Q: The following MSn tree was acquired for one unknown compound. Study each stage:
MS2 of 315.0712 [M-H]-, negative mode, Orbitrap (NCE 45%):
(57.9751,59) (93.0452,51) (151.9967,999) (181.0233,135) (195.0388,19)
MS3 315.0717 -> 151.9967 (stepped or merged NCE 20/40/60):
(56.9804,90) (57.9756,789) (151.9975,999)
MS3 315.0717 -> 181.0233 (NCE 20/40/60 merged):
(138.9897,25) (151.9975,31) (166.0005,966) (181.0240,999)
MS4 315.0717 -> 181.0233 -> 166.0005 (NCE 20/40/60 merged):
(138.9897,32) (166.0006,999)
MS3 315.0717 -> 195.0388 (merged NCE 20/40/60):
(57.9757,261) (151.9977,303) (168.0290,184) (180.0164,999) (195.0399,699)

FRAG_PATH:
C15H12FN4OS- -(C8H9N3O)-> C7H3FNS-
C15H12FN4OS- -(C7H6N2O)-> C8H6FN2S- -(CH3)-> C7H3FN2S-
C15H12FN4OS- -(C6H4N2O)-> C9H8FN2S-
- What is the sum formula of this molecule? C15H13FN4OS
- Please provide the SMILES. CN(CC(=O)Nc1cccnc1)c1nc2c(F)cccc2s1
